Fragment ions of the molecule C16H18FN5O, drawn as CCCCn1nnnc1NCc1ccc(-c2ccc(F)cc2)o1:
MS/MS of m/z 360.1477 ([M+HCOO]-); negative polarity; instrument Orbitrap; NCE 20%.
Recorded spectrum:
strong (>30%): 42.0093 314.1423 [C16H17FN5O-]
medium (5-30%): 44.9977
